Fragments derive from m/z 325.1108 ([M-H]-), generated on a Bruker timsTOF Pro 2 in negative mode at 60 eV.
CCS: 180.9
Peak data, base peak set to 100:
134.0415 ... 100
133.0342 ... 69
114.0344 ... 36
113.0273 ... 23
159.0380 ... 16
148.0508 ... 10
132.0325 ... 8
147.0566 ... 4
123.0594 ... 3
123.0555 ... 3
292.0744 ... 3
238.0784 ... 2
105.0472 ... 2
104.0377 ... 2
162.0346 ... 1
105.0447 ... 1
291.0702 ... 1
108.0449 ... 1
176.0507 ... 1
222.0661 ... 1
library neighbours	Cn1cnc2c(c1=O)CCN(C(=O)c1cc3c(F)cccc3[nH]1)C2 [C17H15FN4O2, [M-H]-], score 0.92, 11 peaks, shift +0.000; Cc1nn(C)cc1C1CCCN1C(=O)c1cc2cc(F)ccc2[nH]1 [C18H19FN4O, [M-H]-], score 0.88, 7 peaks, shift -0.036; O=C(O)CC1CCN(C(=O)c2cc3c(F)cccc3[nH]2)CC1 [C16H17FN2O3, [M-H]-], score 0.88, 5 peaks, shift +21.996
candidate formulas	C17H15FN4O2 (+0.5 ppm), C13H23FO6S (-5.7 ppm), C11H19F5O5 (+8.6 ppm); 54 CHNOPSFCl formulas within 10 ppm
formula	C17H15FN4O2
groups	amide; benzene ring; indole; pyrimidine; aryl fluoride
smiles	Cn1cnc2c(c1=O)CCN(C(=O)c1cc3cc(F)ccc3[nH]1)C2
name	7-(5-fluoro-1H-indole-2-carbonyl)-3-methyl-3H,4H,5H,6H,7H,8H-pyrido[3,4-d]pyrimidin-4-one
